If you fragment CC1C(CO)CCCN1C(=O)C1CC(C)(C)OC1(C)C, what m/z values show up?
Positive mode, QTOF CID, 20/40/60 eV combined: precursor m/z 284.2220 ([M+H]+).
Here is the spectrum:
strong (>30%): 266.213 156.103
medium (5-30%): 284.224 138.092 114.055 113.097 110.097 95.086
weak (<5%): 226.181 130.123 128.107 126.092 112.113 96.081 67.055
